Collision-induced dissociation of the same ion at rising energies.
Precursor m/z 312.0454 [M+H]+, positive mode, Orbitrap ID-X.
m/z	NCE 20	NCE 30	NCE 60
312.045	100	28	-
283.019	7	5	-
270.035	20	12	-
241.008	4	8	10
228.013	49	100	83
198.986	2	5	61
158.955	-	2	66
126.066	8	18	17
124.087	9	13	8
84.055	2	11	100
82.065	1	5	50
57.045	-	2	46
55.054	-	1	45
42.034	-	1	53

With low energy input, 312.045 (C11H15BrN5O+) is the prominent product ion; with high energy input, 84.055 (C3H6N3+) is.
Question: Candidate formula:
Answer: C11H14BrN5O
Question: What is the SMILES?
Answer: n1cc(Br)cn1CC1CN(Cc2noc(C)n2)C1
